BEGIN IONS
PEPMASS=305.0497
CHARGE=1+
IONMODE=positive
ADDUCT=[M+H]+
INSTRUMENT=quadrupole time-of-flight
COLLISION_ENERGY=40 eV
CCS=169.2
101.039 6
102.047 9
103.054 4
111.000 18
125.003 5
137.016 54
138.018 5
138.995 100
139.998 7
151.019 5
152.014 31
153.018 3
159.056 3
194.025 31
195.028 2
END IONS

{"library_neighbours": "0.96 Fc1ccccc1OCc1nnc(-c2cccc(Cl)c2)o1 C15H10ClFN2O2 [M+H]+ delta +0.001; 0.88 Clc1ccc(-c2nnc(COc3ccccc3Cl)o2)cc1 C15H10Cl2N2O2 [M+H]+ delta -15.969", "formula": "C15H10ClFN2O2", "smiles": "Fc1ccccc1OCc1nnc(-c2ccc(Cl)cc2)o1", "name": "2-(4-chlorophenyl)-5-[(2-fluorophenoxy)methyl]-1,3,4-oxadiazole"}
